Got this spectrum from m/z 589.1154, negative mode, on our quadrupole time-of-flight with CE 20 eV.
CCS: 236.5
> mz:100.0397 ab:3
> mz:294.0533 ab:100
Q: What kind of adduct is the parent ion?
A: [2M-H]-
Q: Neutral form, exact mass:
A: 295.0611
Q: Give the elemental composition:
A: C14H14ClNO4
Q: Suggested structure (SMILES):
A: O=C(NC1(C(=O)O)CC1)C1COc2ccc(Cl)cc2C1
